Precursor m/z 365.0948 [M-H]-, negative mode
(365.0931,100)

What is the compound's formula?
C22H19ClO3
MS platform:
Orbitrap ID-X
Energy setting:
NCE 20
